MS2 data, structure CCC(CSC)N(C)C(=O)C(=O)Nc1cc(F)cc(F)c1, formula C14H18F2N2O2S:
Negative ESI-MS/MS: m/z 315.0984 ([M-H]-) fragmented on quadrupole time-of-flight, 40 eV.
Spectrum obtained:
# | mass | I
---: | ---: | ---:
1 | 182.078 | 8
2 | 154.011 | 50
3 | 142.047 | 45
4 | 138.056 | 12
5 | 134.006 | 12
6 | 128.032 | 100
7 | 124.041 | 2
8 | 113.997 | 5
9 | 113.021 | 4
10 | 88.019 | 3
11 | 84.082 | 16
CCS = 169.1
